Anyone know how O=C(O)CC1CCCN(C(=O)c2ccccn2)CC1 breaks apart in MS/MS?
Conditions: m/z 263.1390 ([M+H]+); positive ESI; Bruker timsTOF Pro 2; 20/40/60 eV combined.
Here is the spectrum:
78.0345	100	C5H4N+
96.0815	4	C6H10N+
106.0294	24	C6H4NO+
201.1028	7	C12H13N2O+
245.1293	96	C14H17N2O2+
263.1398	50	C14H19N2O3+
CCS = 155.8
